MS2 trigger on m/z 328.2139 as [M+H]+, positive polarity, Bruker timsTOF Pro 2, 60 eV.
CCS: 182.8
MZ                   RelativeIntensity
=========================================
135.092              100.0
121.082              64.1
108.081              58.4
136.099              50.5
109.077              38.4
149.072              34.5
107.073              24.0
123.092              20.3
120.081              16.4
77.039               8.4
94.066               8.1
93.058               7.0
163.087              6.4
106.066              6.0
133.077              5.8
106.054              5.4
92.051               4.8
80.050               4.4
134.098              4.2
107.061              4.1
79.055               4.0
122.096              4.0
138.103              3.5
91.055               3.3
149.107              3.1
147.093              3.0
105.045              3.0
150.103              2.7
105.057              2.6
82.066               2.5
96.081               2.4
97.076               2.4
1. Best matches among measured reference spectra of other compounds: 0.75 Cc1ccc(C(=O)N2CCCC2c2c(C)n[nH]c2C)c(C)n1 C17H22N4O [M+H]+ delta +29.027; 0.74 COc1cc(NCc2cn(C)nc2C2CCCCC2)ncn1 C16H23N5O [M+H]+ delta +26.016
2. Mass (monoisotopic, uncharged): 327.2059
3. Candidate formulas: C18H25N5O (+2.2 ppm), C17H30ClN3O (-3.4 ppm), C14H31ClFN3O2 (-6.9 ppm); 17 CHNOPSFCl formulas within 10 ppm
4. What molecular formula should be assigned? C18H25N5O
5. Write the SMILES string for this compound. Cc1cc(CNC(=O)C2CNCC2c2cnn(C)c2C)cc(C)n1
